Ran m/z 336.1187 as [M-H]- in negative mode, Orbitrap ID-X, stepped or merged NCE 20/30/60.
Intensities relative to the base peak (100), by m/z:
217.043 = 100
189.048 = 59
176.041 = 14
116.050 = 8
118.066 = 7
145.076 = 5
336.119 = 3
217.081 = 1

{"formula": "C19H19N3OS", "groups": "amide; thioether; benzene ring; imidazole", "smiles": "Cc1cc2nc(SCC(=O)N3CCc4ccccc43)[nH]c2cc1C"}
